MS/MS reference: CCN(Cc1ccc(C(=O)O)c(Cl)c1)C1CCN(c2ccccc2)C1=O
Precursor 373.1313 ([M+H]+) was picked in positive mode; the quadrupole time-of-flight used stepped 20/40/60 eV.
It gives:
Big peaks, above 30% of base peak at m/z 141.011 [C7H6ClO+], 169.006 [C8H6ClO2+], 240.079 [C12H15ClNO2+], 274.064, 373.132 [C20H22ClN2O3+].
Mid-size peaks, 5-30% at m/z 106.066 [C7H8N+], 203.119, 355.122 [C20H20ClN2O2+].
